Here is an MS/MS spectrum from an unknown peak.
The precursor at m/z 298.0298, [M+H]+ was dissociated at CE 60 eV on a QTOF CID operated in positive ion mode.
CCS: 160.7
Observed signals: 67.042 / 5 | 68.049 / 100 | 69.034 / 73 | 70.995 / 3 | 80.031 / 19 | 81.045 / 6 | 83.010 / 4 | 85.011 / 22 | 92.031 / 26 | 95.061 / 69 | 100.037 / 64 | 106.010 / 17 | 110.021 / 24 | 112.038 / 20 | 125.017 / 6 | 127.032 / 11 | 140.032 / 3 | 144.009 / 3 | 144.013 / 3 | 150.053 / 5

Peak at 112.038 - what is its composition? C3H5F3N+
Which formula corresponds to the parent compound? C9H10F3N3OS2
RDB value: 5
Can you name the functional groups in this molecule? amide, thioether, trifluoromethyl
Assigned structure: O=C(CSc1nnc(C2CC2)s1)NCC(F)(F)F
